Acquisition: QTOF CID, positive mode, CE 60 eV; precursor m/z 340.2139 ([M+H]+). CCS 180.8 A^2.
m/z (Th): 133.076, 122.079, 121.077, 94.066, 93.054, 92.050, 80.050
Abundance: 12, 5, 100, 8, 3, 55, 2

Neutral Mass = 339.2059
Precursor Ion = C19H26N5O+
Fragments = 133.076 C8H9N2+; 121.077 C7H9N2+; 92.050 C6H6N+
Formula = C19H25N5O
Rdbe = 10
Groups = lactam, aniline nitrogen, pyridine, pyrazole
Smiles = Cc1ccnc(NCC2CCC(=O)N(C3CC3)C2c2cnn(C)c2)c1
